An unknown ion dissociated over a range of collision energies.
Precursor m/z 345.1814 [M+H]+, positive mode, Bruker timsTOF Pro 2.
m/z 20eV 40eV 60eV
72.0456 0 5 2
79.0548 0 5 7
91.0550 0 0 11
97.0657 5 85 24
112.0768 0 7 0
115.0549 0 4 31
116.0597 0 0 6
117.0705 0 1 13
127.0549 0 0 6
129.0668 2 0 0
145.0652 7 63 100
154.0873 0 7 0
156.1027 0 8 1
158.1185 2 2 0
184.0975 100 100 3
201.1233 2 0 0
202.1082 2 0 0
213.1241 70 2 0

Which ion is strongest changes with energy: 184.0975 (C9H14NO3+) at the low end, 145.0652 (C10H9O+) at the high end.
Fragments: 213.1241 C10H17N2O3+, 184.0975 C9H14NO3+, 145.0652 C10H9O+, 117.0705 C9H9+, 115.0549 C9H7+, 97.0657 C6H9O+, 91.0550 C7H7+
Formula: C19H24N2O4
Smiles: O=C(NCc1c(C)oc2ccccc12)N1CCOC2(CCCOC2)C1
